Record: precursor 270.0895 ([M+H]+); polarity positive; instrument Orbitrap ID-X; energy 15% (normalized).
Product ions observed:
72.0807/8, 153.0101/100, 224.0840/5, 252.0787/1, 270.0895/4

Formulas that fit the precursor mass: C6H16ClN7OS (-1.2 ppm), C13H16ClNO3 (+1.3 ppm), C11H15N3O3S (-4.4 ppm), C8H17Cl2N5O (+4.5 ppm), C9H14F3N3OS (+4.7 ppm); 14 CHNOPSFCl formulas within 5 ppm
Molecular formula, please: C13H16ClNO3
Substructures: carboxylic acid; amide; benzene ring; aryl chloride
Enter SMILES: CCC(C(=O)O)N(C)C(=O)c1ccc(C)cc1Cl
Identified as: 2-[1-(2-chloro-4-methylphenyl)-N-methylformamido]butanoic acid
